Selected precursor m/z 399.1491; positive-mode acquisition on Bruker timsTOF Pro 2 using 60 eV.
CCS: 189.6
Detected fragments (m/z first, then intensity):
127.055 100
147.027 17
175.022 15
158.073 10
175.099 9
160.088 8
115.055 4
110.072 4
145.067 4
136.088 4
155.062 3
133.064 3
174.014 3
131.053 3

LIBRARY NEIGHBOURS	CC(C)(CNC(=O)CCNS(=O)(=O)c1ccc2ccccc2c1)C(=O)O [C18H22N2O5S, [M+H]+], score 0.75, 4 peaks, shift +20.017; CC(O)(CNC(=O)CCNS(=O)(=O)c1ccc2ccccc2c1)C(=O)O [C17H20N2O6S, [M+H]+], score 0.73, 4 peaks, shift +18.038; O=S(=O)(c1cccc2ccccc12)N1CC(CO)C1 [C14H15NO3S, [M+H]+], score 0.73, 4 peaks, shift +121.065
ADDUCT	[M+H]+
CANDIDATE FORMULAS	C20H22N4O3S (+1.4 ppm), C17H21ClF2N6O (-3.8 ppm), C11H23ClF4N6O3 (-9.6 ppm); 144 CHNOPSFCl formulas within 10 ppm
FORMULA	C20H22N4O3S
RDBE	12
SMILES	COC1CC(c2nc(C3CC3)n[nH]2)N(S(=O)(=O)c2cccc3ccccc23)C1
